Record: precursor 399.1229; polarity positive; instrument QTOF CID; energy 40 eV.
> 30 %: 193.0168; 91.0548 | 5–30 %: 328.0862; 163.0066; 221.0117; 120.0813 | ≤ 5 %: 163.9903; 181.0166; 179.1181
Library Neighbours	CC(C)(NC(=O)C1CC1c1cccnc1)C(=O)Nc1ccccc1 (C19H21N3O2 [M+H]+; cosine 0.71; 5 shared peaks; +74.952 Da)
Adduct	[M+H]+
Formula	C20H19ClN4O3
Diagnostic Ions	91.0548 = benzyl/tropylium
Groups	amide, benzene ring, pyrimidine, aryl chloride
Smiles	NC(=O)CCN(Cc1ccccc1)C(=O)Cn1cnc2cc(Cl)ccc2c1=O
